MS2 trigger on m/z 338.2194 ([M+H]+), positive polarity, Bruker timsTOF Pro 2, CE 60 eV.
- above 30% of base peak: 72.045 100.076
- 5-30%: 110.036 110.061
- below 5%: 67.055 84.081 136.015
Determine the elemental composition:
C16H27N5O3
What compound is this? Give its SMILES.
CCOC(=O)c1ncn(C2CCN(C(=O)N(CC)CC)CC2)c1N
